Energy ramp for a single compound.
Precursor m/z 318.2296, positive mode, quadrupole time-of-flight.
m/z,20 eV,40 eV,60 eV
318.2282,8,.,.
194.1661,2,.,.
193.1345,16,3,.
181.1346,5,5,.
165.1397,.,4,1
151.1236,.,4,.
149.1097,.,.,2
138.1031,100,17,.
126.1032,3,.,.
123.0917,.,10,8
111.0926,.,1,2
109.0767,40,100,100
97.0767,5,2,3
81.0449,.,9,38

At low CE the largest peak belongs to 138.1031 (C7H12N3+); by high CE, 109.0767 (C6H9N2+) is largest.
Which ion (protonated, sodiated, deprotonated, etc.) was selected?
[M+H]+
What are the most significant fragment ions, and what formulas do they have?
193.1345 C11H17N2O+; 138.1031 C7H12N3+; 123.0917 C7H11N2+; 109.0767 C6H9N2+; 81.0449 C4H5N2+
Which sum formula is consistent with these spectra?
C17H27N5O
Structure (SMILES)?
CCn1ccnc1CNCC1CCOC1c1c(C)nn(C)c1C
